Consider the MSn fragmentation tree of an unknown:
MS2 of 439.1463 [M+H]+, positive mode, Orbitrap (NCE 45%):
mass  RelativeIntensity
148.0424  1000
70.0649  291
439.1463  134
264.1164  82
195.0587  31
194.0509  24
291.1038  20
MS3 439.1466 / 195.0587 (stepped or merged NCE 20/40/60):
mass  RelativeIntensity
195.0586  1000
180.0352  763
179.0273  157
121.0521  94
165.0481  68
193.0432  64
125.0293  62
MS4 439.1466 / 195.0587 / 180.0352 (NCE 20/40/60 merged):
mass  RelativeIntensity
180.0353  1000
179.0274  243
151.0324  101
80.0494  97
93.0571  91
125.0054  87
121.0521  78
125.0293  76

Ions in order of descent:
C19H27N4O4S2+, minus C10H16N2O3S gives C9H11N2OS+, minus CH3 gives C8H8N2OS+
Candidate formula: C19H26N4O4S2. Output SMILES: COc1ccc(C)c2sc(N3CCN(C(=O)C4CCCN4S(C)(=O)=O)CC3)nc12.
